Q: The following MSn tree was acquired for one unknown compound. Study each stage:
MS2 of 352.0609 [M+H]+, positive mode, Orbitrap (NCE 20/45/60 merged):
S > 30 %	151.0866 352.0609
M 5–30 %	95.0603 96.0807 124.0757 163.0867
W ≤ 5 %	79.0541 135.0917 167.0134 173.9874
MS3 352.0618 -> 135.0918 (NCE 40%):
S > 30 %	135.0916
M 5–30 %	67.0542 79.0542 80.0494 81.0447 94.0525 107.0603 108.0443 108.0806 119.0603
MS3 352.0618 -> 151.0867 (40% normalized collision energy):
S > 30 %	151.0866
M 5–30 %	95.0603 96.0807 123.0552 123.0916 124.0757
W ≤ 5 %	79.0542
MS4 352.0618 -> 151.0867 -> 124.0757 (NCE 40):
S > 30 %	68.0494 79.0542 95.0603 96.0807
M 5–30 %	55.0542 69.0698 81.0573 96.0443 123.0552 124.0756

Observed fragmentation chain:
C16H16Cl2N3O2+ -(C8H5Cl2NO2)-> C8H11N2+
C16H16Cl2N3O2+ -(C8H5Cl2NO)-> C8H11N2O+ -(CHN)-> C7H10NO+
FORMULA: C16H15Cl2N3O2
SMILES: Clc1cc(NC(=O)Cn2cnc3c(c2=O)CCCC3)ccc1Cl
